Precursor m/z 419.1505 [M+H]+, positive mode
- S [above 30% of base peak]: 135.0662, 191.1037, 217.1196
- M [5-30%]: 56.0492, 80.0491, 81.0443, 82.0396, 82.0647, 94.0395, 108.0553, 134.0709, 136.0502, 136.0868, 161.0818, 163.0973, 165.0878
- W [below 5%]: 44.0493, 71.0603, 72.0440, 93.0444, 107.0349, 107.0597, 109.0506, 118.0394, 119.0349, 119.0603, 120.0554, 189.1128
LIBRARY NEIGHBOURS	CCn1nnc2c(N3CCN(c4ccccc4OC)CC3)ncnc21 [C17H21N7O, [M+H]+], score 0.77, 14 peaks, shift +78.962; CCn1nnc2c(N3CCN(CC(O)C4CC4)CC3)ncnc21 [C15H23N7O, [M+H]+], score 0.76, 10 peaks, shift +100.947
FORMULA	C18H20ClFN8O
SMILES	C(C(=O)Nc1ccc(F)c(Cl)c1)N1CCN(c2ncnc3c2nnn3CC)CC1
INSTRUMENT	Orbitrap ID-X
COLLISION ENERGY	NCE 60%
